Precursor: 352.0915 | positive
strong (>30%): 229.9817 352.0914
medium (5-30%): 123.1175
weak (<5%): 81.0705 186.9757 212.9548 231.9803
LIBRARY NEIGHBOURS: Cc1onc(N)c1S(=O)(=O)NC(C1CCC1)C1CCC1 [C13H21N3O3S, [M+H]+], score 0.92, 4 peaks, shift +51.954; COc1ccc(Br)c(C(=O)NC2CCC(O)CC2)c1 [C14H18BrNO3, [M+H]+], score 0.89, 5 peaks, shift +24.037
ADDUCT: [M+H]+
FORMULA: C17H22BrNO2
PRECURSOR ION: C17H23BrNO2+
SMILES: COc1ccc(Br)c(C(=O)NC(C)C2CC3CCC2C3)c1
INSTRUMENT: Bruker timsTOF Pro 2
COLLISION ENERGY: 20 eV
CCS: 174.2
